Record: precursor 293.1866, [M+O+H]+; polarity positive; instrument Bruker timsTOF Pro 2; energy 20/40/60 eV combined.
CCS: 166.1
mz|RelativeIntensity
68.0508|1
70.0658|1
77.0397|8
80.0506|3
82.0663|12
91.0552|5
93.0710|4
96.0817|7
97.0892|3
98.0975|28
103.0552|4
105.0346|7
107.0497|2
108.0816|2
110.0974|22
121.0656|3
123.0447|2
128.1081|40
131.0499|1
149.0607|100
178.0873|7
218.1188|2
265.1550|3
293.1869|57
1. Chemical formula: C16H24N2O2
2. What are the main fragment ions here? 149.0607 C9H9O2+; 110.0974 C7H12N+; 98.0975 C6H12N+; 82.0663 C5H8N+; 77.0397 C6H5+
3. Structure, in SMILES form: CCN1CCC(CNCc2cccc3c2OCCO3)C1
4. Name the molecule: [(2,3-dihydro-1,4-benzodioxin-5-yl)methyl][(1-ethylpyrrolidin-3-yl)methyl]amine
